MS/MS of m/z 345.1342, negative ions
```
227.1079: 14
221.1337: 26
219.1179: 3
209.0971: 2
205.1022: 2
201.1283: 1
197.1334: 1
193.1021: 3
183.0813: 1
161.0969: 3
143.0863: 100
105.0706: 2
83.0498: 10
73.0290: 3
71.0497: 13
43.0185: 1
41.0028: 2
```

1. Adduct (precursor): [M-H]-
2. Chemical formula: C19H22O6
3. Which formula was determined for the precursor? C19H21O6-
4. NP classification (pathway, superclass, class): Terpenoids > Diterpenoids > Gibberellins
5. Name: Gibberellins
6. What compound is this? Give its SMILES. C=C1CC23CC1(O)CCC2C12C=CC(O)C(C)(C(=O)O1)C2C3C(=O)O
7. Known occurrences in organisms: Prunus persica, Prunus davidiana, Prunus cerasus and others
8. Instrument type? Orbitrap ID-X
9. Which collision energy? 60% (normalized)
